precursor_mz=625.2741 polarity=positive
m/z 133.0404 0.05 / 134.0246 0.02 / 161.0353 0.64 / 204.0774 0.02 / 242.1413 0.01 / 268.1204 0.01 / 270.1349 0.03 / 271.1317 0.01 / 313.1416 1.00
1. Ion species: [2M+H]+
2. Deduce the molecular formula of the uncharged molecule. C15H16N6O2
3. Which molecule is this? 3-ethyl-7-{3-methyl-[1,2]oxazolo[5,4-b]pyridine-5-carbonyl}-5H,6H,7H,8H-[1,2,4]triazolo[4,3-a]pyrazine
4. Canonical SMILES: CCc1nnc2n1CCN(C(=O)c1cnc3onc(C)c3c1)C2
5. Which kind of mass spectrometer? Bruker timsTOF Pro 2
6. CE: 60 eV
7. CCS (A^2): 229.4
